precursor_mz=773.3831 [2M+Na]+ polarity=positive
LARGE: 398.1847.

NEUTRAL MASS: 375.1958
FORMULA: C20H26FN3O3
INSTRUMENT: Bruker timsTOF Pro 2
COLLISION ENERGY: 20 eV
CCS: 268.1
